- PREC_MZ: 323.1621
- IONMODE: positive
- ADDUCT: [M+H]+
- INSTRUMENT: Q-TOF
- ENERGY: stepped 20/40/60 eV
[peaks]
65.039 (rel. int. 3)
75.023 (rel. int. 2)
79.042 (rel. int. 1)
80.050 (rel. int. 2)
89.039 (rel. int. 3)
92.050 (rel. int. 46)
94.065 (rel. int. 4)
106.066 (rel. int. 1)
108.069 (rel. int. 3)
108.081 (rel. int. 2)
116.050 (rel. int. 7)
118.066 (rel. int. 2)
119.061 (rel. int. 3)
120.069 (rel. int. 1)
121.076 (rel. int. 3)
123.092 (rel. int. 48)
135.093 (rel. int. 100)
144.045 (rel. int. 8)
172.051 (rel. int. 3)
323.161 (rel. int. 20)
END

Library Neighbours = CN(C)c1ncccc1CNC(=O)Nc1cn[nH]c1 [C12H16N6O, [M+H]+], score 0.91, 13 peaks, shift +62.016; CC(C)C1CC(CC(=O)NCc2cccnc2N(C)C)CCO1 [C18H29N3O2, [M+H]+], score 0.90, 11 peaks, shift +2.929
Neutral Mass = 322.1542
Formula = C17H18N6O
Precursor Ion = C17H19N6O+
Fragments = 135.093 C8H11N2+, 123.092 C7H11N2+, 116.050 C8H6N+, 94.065 C6H8N+, 92.050 C6H6N+
Name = N-{[2-(dimethylamino)pyridin-3-yl]methyl}-3-(1H-1,2,3-triazol-1-yl)benzamide
Smiles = CN(C)c1ncccc1CNC(=O)c1cccc(-n2ccnn2)c1
